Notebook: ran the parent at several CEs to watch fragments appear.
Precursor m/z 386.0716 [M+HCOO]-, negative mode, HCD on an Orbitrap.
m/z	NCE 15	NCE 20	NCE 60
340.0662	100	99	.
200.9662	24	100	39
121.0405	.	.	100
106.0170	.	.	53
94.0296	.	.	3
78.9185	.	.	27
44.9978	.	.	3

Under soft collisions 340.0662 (C14H19BrN3O2-) leads; under hard collisions 121.0405 (C6H5N2O-) leads.
What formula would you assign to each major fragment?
340.0662 C14H19BrN3O2-; 200.9662 C6H6BrN2O-; 121.0405 C6H5N2O-; 78.9185 Br-
Deduce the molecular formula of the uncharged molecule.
C14H20BrN3O2
What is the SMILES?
CC(C)C1(CNC(=O)Nc2cc(=O)n(C)cc2Br)CC1
